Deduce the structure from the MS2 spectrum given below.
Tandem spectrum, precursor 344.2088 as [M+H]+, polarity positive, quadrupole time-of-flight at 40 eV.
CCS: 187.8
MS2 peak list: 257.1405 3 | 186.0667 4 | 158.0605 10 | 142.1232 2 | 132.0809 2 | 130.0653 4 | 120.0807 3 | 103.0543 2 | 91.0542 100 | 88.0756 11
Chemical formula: C18H25N5O2
Please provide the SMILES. CC(C)(CNC(=O)c1cn(Cc2ccccc2)nn1)N1CCOCC1
Compound: 1-benzyl-N-[2-methyl-2-(morpholin-4-yl)propyl]-1H-1,2,3-triazole-4-carboxamide
